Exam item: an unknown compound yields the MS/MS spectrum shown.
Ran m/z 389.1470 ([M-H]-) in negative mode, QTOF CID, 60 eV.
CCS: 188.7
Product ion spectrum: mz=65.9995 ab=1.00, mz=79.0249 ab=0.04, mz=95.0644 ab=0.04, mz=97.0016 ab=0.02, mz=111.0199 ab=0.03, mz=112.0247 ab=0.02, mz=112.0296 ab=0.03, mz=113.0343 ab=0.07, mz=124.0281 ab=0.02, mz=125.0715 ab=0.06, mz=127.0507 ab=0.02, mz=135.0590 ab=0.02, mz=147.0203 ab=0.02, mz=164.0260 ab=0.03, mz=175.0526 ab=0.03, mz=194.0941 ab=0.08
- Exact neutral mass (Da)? 390.1539
- Identify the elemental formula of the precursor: C18H21N4O6-
- Can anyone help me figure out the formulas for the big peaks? 194.0941 C9H12N3O2-, 125.0715 C6H9N2O-, 113.0343 C4H5N2O2-, 65.9995 C3NO-
- m/z 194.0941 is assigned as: C9H12N3O2-
- Which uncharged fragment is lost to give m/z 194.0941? C9H9NO4
- Formula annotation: C18H22N4O6
- Total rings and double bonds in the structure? 10
- Substructure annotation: amide; methoxy; pyrrolidine; furan
- Suggested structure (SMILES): COc1cc(C(=O)N2CCCC2CNC(=O)C(C)NC(=O)c2ccco2)on1
